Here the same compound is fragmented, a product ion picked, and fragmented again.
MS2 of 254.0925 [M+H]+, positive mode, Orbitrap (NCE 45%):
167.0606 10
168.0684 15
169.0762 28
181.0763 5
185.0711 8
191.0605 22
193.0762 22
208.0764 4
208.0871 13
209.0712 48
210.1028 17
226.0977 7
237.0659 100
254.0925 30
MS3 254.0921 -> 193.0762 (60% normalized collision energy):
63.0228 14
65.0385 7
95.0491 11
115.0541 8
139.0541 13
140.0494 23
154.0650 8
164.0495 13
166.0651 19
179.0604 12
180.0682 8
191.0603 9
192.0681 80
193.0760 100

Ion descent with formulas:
C14H12N3O2+ -(CH3NO2)-> C13H9N2+
- Formula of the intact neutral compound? C14H11N3O2
- What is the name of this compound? 3-methyl-1-phenyl-1H-pyrazolo[3,4-b]pyridine-5-carboxylic acid
- Structure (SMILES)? Cc1nn(-c2ccccc2)c2ncc(C(=O)O)cc12
